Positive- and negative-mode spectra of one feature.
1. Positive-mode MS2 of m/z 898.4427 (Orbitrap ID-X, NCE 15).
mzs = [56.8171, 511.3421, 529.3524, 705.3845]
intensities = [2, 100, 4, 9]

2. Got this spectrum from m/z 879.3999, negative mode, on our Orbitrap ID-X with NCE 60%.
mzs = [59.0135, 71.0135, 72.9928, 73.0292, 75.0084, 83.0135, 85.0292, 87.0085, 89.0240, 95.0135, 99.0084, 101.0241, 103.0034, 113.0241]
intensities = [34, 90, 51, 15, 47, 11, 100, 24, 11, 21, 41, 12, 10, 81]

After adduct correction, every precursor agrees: 880.4089 from 898.4427 as [M+NH4]+, 880.4072 from 879.3999 as [M-H]-.
1. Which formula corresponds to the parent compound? C44H64O18
2. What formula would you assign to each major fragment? from the [M+NH4]+ precursor, 705.3845 C38H57O12+, 529.3524 C32H49O6+, 511.3421 C32H47O5+
3. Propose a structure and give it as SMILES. C1(O)C(O)C(C(=O)O)OC(OC2CCC3(C)C(CCC4(C)C3C(=O)C=C3C5CC(C)(C(=O)O)CC(OC(C)=O)C5(C)CCC34C)C2(C)C)C1OC1OC(C(=O)O)C(O)C(O)C1O
4. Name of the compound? 22-Acetoxyglycyrrhizin
